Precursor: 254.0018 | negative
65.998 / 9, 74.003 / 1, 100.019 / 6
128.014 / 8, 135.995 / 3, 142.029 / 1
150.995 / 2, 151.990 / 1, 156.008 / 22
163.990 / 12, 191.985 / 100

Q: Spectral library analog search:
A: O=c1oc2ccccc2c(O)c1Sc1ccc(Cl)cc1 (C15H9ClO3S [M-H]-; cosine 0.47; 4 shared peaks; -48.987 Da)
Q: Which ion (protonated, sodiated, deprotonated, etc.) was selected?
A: [M-H]-
Q: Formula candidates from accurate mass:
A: C14H6ClNO2 (+1.5 ppm), C9H9ClF3NS (-2.2 ppm), C11H7ClFNO3 (-3.0 ppm), C12H5N3O2S (-4.6 ppm), C6H4F3N3O5 (-4.8 ppm); 15 CHNOPSFCl formulas within 5 ppm
Q: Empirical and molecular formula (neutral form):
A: C11H7ClFNO3
Q: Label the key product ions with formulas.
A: 191.985 C9H3ClNO2-, 65.998 C3NO-
Q: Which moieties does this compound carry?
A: carboxylic acid; benzene ring; aryl fluoride; aryl chloride
Q: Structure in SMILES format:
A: Cc1onc(-c2c(F)cccc2Cl)c1C(=O)O
Q: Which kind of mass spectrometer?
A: Orbitrap ID-X
Q: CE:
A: 60% (normalized)
